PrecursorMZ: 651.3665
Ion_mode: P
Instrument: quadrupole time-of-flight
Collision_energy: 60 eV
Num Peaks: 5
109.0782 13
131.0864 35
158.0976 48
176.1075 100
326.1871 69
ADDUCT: [2M+H]+
FORMULA: C19H23N3O2
GROUPS: amide, benzene ring, pyrrolidine, pyrazole
SMILES: Cc1n[nH]c(C)c1CCC(=O)N1CCC2(C1)OCc1ccccc12
